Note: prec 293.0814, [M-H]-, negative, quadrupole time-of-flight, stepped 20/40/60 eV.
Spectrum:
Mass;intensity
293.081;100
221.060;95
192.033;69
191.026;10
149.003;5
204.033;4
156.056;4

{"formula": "C13H15ClN4O2", "smiles": "COCC(=O)NCCc1nc(-c2ccc(Cl)cc2)n[nH]1"}
